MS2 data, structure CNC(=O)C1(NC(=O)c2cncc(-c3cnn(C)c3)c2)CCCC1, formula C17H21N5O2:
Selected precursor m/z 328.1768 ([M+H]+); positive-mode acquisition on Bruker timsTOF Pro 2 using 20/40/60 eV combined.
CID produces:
# FAINT (≤ 5 %)
131.0615 160.0874 [C9H10N3+] 203.0936 [C10H11N4O+]
# MODERATE (5–30 %)
158.0722 [C9H8N3+] 186.0679 [C10H8N3O+] 188.0829 [C10H10N3O+] 297.1356 [C16H17N4O2+] 328.1774 [C17H22N5O2+]
# INTENSE (> 30 %)
269.1411 [C15H17N4O+]
